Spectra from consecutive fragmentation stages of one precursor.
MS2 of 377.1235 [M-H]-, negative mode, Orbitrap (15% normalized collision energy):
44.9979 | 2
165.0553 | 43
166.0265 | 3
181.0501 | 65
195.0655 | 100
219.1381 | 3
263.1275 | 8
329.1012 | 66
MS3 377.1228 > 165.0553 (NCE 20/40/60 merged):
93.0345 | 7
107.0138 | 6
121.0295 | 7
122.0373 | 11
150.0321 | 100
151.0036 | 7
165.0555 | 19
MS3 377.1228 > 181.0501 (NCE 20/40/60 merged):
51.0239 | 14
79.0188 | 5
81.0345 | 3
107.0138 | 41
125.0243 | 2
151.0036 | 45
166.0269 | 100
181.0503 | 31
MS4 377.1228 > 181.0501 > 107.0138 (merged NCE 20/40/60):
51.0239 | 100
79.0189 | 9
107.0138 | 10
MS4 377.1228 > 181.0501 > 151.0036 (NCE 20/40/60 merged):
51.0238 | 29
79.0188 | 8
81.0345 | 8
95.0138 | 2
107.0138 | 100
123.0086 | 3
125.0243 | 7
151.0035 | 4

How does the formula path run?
C19H21O8- -(C10H12O5)-> C9H9O3-
C19H21O8- -(C10H12O4)-> C9H9O4- -(C3H6O2)-> C6H3O2-
C19H21O8- -(C10H12O4)-> C9H9O4- -(C2H6)-> C7H3O4-
FORMULA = C19H22O8
CLASS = Lignans, neolignans and related compounds
SMILES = COC(=O)c1ccc(OC(CO)C(O)c2ccc(O)c(OC)c2)c(OC)c1
